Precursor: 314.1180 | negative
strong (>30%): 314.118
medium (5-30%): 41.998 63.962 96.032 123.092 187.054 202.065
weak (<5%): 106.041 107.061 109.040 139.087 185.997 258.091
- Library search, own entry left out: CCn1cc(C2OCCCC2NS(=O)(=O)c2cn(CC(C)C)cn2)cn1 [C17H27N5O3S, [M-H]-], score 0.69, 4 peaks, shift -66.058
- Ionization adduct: [M-H]-
- Assigned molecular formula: C13H21N3O4S
- Major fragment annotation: 202.065 C7H12N3O2S-, 187.054 C7H11N2O2S-, 123.092 C7H11N2-, 63.962 O2S-, 41.998 CNO-
- Fragment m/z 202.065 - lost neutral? C6H8O2
- Structurally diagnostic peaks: 41.998 = cyanate
- IHD? 5
- Which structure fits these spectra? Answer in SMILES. CC(C)c1nc(S(=O)(=O)NC(=O)C2OCCC2C)cn1C
- Compound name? rac-(2R,3S)-3-methyl-N-{[1-methyl-2-(propan-2-yl)-1H-imidazol-4-yl]sulfonyl}oxolane-2-carboxamide
- Instrument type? Orbitrap ID-X
- CE: NCE 20/45/60 merged
